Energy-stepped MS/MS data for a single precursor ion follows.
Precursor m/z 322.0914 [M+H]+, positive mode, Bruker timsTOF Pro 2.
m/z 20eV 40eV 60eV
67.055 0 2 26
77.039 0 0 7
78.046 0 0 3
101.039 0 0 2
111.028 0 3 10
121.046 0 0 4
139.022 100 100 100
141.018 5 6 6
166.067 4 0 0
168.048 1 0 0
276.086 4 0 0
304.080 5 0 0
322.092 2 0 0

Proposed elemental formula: C16H16FNO3S
Give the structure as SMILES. C(=O)(NCC(C(=O)O)c1ccc(F)cc1)c1cc(C)c(C)s1
Annotated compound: 3-[(4,5-dimethylthiophen-2-yl)formamido]-2-(4-fluorophenyl)propanoic acid
